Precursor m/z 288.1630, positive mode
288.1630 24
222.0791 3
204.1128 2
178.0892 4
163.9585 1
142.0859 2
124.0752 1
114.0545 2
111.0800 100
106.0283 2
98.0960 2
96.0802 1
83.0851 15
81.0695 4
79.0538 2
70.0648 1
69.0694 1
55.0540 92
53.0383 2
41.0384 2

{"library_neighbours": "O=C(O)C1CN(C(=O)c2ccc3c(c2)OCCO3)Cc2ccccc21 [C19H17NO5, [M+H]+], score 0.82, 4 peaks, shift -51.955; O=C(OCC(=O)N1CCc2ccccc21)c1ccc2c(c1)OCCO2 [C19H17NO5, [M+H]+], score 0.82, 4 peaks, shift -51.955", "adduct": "[M+H]+", "formula": "C14H25NO3S", "precursor_ion": "C14H26NO3S+", "groups": "amide; sulfone", "smiles": "CCCC1(C(=O)N2CCCC(S(C)(=O)=O)CC2)CC1", "instrument": "Orbitrap ID-X", "collision_energy": "stepped or merged NCE 20/30/60"}
